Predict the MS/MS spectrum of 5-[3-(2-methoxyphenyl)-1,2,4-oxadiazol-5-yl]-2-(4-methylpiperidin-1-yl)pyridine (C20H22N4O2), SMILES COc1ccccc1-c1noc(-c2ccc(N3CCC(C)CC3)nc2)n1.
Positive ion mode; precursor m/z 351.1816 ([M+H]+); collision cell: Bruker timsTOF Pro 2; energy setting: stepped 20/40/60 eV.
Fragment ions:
strong (>30%): 176.1313 203.1186 351.1825
medium (5-30%): 98.0968 106.0555 133.0766 161.1079 175.1236
weak (<5%): 78.0343 107.0599 132.0653 133.0401 147.0921 174.1157 281.1036 349.1659
